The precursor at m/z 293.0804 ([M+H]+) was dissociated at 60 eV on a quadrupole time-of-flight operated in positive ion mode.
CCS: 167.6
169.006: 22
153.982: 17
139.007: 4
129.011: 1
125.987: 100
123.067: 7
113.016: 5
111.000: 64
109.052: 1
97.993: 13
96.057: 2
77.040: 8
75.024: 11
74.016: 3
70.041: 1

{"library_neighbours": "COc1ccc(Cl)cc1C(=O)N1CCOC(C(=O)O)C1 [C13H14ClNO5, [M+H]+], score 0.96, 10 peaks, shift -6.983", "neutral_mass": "292.0727", "formula": "C13H13ClN4O2", "fragments": "169.006 C8H6ClO2+, 111.000 C6H4Cl+, 97.993 C5H3Cl+", "smiles": "COc1ccc(Cl)cc1C(=O)N1CCn2cnnc2C1", "name": "7-(5-chloro-2-methoxybenzoyl)-5H,6H,7H,8H-[1,2,4]triazolo[4,3-a]pyrazine"}
